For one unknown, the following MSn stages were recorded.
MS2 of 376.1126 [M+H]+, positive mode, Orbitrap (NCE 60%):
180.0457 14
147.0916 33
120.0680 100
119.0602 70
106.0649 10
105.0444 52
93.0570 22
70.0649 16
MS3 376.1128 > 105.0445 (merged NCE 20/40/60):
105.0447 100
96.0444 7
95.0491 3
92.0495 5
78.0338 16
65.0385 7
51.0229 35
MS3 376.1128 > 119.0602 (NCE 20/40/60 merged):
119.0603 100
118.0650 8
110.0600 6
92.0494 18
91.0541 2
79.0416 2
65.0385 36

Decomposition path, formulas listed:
C18H19FN3O3S+ -(C12H14FNO3S)-> C6H5N2+
C18H19FN3O3S+ -(C11H12FNO3S)-> C7H7N2+
What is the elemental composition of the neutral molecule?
C18H18FN3O3S
Annotation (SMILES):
O=C1CCc2cc(S(=O)(=O)N3CCCC3c3cccnc3)c(F)cc2N1
